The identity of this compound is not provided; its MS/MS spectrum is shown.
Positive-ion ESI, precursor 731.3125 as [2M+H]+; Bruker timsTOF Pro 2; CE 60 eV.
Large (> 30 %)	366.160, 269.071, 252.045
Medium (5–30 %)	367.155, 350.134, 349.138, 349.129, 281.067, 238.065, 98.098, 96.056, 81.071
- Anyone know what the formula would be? C16H23N5O3S
- Structural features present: primary amine, sulfonamide, benzene ring
- Write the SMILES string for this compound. Cn1ncnc1COc1ccc(S(=O)(=O)NC2CCCC2CN)cc1
